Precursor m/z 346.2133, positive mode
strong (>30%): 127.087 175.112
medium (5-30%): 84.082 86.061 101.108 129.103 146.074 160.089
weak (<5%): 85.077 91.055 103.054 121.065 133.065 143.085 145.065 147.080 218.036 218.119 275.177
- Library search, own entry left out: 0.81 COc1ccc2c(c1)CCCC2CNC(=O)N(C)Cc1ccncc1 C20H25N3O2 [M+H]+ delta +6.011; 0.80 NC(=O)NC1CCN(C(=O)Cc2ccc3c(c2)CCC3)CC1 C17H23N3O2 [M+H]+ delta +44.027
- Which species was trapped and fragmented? [M+H]+
- Deduce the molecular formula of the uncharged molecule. C19H27N3O3
- Calc. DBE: 8
- What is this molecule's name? N-[(6-methoxy-1,2,3,4-tetrahydronaphthalen-1-yl)methyl]-2-methyl-3-oxo-1,4-diazepane-1-carboxamide
- Tentative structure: COc1ccc2c(c1)CCCC2CNC(=O)N1CCCNC(=O)C1C
- Instrument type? Bruker timsTOF Pro 2
- Energy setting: 40 eV
- CCS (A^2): 176.9
